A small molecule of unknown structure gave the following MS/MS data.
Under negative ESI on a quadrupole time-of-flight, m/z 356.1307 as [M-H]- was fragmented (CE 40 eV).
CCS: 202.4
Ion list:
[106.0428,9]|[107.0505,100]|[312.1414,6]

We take [M-H]-, so the intact neutral weighs 356.1307 + 1.0073 = 357.1380 Da.
Elemental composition C20H20FNO4 (+1.0 ppm, RDBE 11), picked from 69 formulas within 10 ppm.
Explaining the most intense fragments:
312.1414 C19H19FNO2-, loss of carbon dioxide (CO2)
107.0505 C7H7O-, loss of C13H12FNO3
106.0428 C7H6O-, loss of C13H13FNO3
Our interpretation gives 3-fluoro-4-[4-(4-methylphenoxy)piperidine-1-carbonyl]benzoic acid (C20H20FNO4): Cc1ccc(OC2CCN(C(=O)c3ccc(C(=O)O)cc3F)CC2)cc1
